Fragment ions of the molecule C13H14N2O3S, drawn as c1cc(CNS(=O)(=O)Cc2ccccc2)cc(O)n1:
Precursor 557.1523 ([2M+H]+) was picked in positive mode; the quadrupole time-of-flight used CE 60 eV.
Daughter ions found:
91.054[100][C7H7+] 95.059[2][C5H7N2+] 105.044[3][C6H5N2+] 123.055[33][C6H7N2O+] 124.065[8]
Collision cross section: 219.2
